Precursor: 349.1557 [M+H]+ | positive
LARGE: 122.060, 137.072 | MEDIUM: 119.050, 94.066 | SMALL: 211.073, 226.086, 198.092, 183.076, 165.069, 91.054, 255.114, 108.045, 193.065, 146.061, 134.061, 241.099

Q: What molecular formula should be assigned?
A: C21H20N2O3
Q: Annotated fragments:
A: 137.072 C7H9N2O+; 122.060 C7H8NO+; 119.050 C8H7O+
Q: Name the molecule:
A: N-[(6-methoxypyridin-3-yl)methyl]-2-(phenoxymethyl)benzamide
Q: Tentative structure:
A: COc1ccc(CNC(=O)c2ccccc2COc2ccccc2)cn1
Q: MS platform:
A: Bruker timsTOF Pro 2
Q: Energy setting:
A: 40 eV
Q: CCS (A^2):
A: 177.5
